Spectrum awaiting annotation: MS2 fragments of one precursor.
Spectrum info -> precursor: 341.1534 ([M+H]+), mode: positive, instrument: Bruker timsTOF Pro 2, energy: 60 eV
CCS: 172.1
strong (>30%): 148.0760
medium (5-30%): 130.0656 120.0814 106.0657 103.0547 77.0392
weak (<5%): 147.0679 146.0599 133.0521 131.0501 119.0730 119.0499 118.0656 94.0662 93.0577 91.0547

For [M+H]+ the neutral molecule weighs 341.1534 - 1.0073 = 340.1461.
Taking C16H24N2O4S from the 58 candidates at 10 ppm (+1.3 ppm error, RDBE 6).
Annotated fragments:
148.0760 C9H10NO+, loss of C7H15NO3S
147.0679 C9H9NO+, loss of C7H16NO3S
130.0656 C9H8N+, loss of C7H17NO4S
120.0814 C8H10N+, loss of C8H15NO4S
119.0730 C8H9N+, loss of C8H16NO4S
106.0657 C7H8N+, loss of C9H17NO4S
103.0547 C8H7+, loss of C8H18N2O4S
91.0547 C7H7+, loss of C9H18N2O4S; benzyl/tropylium
77.0392 C6H5+, loss of C10H20N2O4S; phenyl
These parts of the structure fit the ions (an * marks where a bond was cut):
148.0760 *Nc1cccc(CCC(*)=O)c1
147.0679 *Nc1cccc(CCC(*)=O)c1
120.0814 *CCc1cccc(N*)c1
119.0730 *CCc1cccc(N*)c1
Output: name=3-(3-{[cyclohexyl(methyl)sulfamoyl]amino}phenyl)propanoic acid; formula=C16H24N2O4S; smiles=C1CCCC(N(C)S(=O)(=O)Nc2cccc(CCC(=O)O)c2)C1
